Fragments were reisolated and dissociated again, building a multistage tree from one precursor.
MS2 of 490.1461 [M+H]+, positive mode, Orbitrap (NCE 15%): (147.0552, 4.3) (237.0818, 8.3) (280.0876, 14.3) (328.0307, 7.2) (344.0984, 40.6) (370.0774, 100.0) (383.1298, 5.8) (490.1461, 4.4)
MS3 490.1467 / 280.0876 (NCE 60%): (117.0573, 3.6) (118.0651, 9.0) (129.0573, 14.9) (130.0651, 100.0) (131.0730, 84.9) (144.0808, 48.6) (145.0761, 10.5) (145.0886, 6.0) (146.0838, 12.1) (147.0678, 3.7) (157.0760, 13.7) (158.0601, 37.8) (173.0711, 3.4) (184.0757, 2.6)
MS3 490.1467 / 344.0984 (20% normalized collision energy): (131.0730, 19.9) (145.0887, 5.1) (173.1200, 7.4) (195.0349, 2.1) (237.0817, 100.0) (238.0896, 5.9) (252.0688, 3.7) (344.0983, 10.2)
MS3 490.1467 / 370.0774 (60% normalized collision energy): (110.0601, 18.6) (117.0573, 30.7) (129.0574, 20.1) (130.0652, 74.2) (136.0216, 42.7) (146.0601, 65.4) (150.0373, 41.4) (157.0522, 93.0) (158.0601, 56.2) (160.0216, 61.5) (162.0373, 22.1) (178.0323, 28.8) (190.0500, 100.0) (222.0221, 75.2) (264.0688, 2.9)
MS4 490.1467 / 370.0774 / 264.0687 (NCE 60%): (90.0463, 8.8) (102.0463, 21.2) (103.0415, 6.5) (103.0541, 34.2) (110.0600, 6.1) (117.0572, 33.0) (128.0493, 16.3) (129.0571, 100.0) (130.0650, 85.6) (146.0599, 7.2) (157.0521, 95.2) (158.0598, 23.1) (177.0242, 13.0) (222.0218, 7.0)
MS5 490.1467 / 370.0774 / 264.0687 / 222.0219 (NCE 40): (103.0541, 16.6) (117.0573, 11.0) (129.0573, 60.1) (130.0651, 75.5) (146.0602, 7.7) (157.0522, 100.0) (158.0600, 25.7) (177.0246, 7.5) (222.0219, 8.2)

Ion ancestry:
C23H28N3O5S2+, minus C8H6N2O gives C15H22NO4S2+
C23H28N3O5S2+, minus C7H8N2 gives C16H20NO5S2+, minus C3H6O2S gives C13H14NO3S+, minus C3H6 gives C10H8NO3S+
Q: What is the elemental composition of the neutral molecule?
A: C23H27N3O5S2
Q: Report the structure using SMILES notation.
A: CCCS(=O)(=O)c1c(S(=O)(=O)CCC)c2c(C)cccn2c1C(=O)NN=Cc1ccccc1
